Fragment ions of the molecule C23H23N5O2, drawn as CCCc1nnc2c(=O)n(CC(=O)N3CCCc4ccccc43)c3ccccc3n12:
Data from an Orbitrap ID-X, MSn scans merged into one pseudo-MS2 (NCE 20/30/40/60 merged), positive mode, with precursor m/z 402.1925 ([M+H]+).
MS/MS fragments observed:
x=65.0385 y=397
x=90.0338 y=293
x=92.0494 y=358
x=117.0447 y=233
x=118.0651 y=63
x=132.0556 y=38
x=144.0556 y=1000
x=172.0506 y=607
x=229.1085 y=68
x=241.1085 y=980
x=269.1037 y=867
x=402.1927 y=215
